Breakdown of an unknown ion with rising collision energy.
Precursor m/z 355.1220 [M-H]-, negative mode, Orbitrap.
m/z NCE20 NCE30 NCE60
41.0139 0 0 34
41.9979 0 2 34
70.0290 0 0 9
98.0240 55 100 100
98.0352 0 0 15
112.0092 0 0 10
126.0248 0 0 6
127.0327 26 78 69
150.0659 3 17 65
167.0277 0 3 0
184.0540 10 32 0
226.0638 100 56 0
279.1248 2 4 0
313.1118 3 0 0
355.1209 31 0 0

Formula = C18H20N4O2S
Smiles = CC(=O)NC(Cc1c[nH]c2ccccc12)C(=O)Nc1nc(C)c(C)s1
